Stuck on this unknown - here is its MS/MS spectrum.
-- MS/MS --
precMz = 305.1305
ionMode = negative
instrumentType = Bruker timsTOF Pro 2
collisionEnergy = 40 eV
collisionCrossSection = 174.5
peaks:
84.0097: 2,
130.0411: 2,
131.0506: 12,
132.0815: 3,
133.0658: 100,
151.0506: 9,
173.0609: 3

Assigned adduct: [M-H]-. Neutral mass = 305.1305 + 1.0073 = 306.1378 Da.
Mass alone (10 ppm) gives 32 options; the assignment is C16H19FN2O3, error -0.6 ppm, RDBE 8.
The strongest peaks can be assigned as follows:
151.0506 C7H7N2O2-, loss of C9H11FO
133.0658 C9H9O-, loss of C7H9FN2O2
132.0815 C9H10N-, loss of C7H8FNO3
131.0506 C9H7O-, loss of C7H11FN2O2
Candidate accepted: NC(=O)C1CC(F)CN1C(=O)COc1ccc2c(c1)CCC2, C16H19FN2O3.
Isomers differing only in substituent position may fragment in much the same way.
